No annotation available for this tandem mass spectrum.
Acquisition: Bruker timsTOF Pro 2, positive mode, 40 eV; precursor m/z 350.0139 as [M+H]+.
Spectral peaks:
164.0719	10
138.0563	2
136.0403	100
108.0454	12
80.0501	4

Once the [M+H]+ adduct is accounted for, M = 350.0139 - 1.0073 = 349.0066 Da.
The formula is C14H12BrN3O3 (+1.2 ppm, RDBE 10).
Main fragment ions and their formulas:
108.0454 C6H6NO+, loss of C8H7BrN2O2
80.0501 C5H6N+, loss of C9H7BrN2O3
Substructure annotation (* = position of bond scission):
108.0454 *Oc1nc(C)ccc1*
The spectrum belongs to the C14H12BrN3O3 compound CCOc1nc(C)ccc1-c1nc(-c2ccc(Br)o2)no1.
